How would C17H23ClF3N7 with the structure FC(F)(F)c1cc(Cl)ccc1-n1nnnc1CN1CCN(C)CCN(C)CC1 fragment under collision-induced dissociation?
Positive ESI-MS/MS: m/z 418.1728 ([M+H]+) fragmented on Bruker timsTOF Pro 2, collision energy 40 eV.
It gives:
s (above 30% of base peak): 170.166, 70.065, 127.123, 113.108, 82.065 | m (5-30%): 84.081, 99.092, 72.081, 96.081, 85.076, 98.084, 111.092
